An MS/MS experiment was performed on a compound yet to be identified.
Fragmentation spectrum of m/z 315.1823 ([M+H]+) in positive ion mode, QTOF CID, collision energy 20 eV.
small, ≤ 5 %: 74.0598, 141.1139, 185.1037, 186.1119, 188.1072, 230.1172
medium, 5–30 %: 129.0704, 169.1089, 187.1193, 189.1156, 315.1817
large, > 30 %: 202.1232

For [M+H]+ the neutral molecule weighs 315.1823 - 1.0073 = 314.1750.
Note: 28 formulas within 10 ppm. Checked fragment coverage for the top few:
C10H22N10S +0.2 ppm, 100%
C17H22N4O2 +2.4 ppm, 100%
C10H19FN10O +7.3 ppm, 100%
C17H22N4O2 or C10H22N10S? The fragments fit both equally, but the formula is C17H22N4O2 (+2.4 ppm, RDBE 9).
Top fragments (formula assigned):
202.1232 C13H16NO+, loss of C4H7N3O
187.1193 C7H15N4O2+, loss of C10H8
186.1119 C7H14N4O2+, loss of C10H9
169.1089 C7H13N4O+, loss of C10H10O
129.0704 C10H9+, loss of C7H14N4O2
Identified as CN(C)c1noc(CN2CCOC3(CCc4ccccc43)C2)n1 (molecular formula C17H22N4O2).
Stereo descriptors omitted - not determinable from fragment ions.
